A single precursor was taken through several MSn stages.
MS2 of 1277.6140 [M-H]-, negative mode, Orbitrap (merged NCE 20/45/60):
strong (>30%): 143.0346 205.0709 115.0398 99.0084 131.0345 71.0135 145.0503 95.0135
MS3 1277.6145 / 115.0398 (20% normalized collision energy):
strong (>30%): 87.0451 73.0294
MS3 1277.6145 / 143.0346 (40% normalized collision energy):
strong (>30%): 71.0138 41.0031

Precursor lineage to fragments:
C61H97O28-, minus C56H90O25 gives C5H7O3-
C61H97O28-, minus C55H90O24 gives C6H7O4-
Q: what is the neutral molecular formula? C61H98O28. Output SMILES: CC(=O)OC1CC2(C)C3(C)CCC4C(C)(C)C(OC5OC(C(=O)O)C(O)C(OC6OC(CO)C(O)C(O)C6OC6OC(C)C(O)C(O)C6OC6OCC(O)(CO)C6O)C5OC5OC(CO)C(O)C(O)C5O)CCC4(C)C3CCC23OCC12CCC(C)(C)CC23.
